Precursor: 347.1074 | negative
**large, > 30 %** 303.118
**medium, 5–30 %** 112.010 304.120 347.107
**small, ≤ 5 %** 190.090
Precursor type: [M-H]-
Which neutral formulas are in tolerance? C17H20N2O4S (+0.9 ppm), C17H23ClF2OS (+5.9 ppm), C10H20F3N4O4P (-7.9 ppm); 90 CHNOPSFCl formulas within 10 ppm
Formula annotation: C17H20N2O4S
Candidate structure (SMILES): c1(OC)cc(OC)ccc1C1CCCN1Cc1nc(C(=O)O)cs1
Best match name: 2-{[2-(2,4-dimethoxyphenyl)pyrrolidin-1-yl]methyl}-1,3-thiazole-4-carboxylic acid
Instrument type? Bruker timsTOF Pro 2
Energy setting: 20/40/60 eV combined
CCS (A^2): 177.8
